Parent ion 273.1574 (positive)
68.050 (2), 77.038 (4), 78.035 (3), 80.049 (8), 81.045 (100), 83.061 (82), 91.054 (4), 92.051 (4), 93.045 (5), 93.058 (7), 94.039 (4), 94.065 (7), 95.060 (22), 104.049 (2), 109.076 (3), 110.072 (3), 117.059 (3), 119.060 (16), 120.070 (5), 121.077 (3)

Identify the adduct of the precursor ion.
[M+H]+
Give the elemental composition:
C12H16N8
Going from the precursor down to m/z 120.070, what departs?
C5H9N6
Output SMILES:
Cc1cnn(C(C)C(C)Nc2ccc3nnnn3n2)c1
MS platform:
Bruker timsTOF Pro 2
CE:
60 eV
CCS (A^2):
161.7
